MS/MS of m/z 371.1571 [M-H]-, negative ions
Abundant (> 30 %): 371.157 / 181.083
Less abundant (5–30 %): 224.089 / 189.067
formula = C21H22F2N2O2
rdbe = 11
groups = amide, benzene ring, aryl fluoride
smiles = CC(=O)Nc1ccc(CNC(=O)C2(c3cc(F)cc(F)c3)CCCC2)cc1
instrument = Bruker timsTOF Pro 2
collision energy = 20 eV
ccs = 201.1
